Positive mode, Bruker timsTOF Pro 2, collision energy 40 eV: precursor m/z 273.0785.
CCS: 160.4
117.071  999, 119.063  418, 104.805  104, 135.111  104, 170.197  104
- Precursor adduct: [M+H-H2O]+
- Which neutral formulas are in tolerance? C15H15ClN2O2 (-1.4 ppm), C13H19FO2S2 (+2.5 ppm), C8H12ClFN8O (+3.9 ppm); 49 CHNOPSFCl formulas within 10 ppm
- What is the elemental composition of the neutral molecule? C15H15ClN2O2
- Calculate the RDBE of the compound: 9
- Output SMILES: O=C(NCC(CO)c1ccccc1)c1ccc(Cl)cn1
- Molecule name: 5-chloro-N-(3-hydroxy-2-phenylpropyl)pyridine-2-carboxamide
